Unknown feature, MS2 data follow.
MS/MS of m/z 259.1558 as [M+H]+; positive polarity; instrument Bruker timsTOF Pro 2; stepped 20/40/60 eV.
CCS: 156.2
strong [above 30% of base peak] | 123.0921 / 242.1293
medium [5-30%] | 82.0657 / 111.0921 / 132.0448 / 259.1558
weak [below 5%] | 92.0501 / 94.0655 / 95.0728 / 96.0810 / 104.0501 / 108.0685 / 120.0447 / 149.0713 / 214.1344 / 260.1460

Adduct [M+H]+ -> M = 259.1558 - 1.0073 = 258.1485 Da
Considering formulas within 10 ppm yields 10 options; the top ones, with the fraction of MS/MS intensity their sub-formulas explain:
C6H20ClFN8 +0.7 ppm, 80%
C14H18N4O +1.8 ppm, 99%
C7H15FN10 +7.8 ppm, 62%
C6H20ClFN8 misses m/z 214.1344; C14H18N4O gets it as C13H16N3+.
Best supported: C14H18N4O, mass error +1.8 ppm, RDBE 8.
Reading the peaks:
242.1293 C14H16N3O+, loss of ammonia (H3N)
149.0713 C8H9N2O+, loss of C6H10N2
132.0448 C8H6NO+, loss of C6H13N3
123.0921 C7H11N2+, loss of C7H8N2O
120.0447 C7H6NO+, loss of C7H13N3
111.0921 C6H11N2+, loss of C8H8N2O
92.0501 C6H6N+, loss of C8H13N3O
These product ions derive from Cc1nn(C)c(C)c1CNc1cccc(C(N)=O)c1, molecular formula C14H18N4O.
